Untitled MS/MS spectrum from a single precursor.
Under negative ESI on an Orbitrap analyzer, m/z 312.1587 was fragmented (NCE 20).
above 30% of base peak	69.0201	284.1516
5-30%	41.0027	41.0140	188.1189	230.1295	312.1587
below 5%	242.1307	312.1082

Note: [M-H]- assumed; M = 312.1587 + 1.0073 = 313.1660 Da.
Within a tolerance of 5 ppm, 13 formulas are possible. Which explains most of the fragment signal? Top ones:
C12H20FN7O2 -0.9 ppm, 100%
C15H19N7O +2.8 ppm, 100%
C11H24FN3O6 +3.4 ppm, 66%
Rather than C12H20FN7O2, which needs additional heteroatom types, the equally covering C15H19N7O is selected (+2.8 ppm, RDBE 10).
Interpreting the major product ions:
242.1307 C14H16N3O-, loss of CH2N4
230.1295 C13H16N3O-, loss of C2H2N4
188.1189 C11H14N3-, loss of C4H4N4O
69.0201 CHN4-, loss of C14H17N3O
41.0027 C2HO-, loss of C13H17N7
Which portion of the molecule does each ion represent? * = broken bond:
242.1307 *CCC(=O)Nc1ccc2c(c1)nc(C(C)C)n2C
230.1295 *CC(=O)Nc1ccc2c(c1)nc(C(C)C)n2C
188.1189 *Nc1ccc2c(c1)nc(C(C)C)n2C
69.0201 *n1cnnn1
What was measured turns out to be CC(C)c1nc2cc(NC(=O)CCn3cnnn3)ccc2n1C, i.e. C15H19N7O.
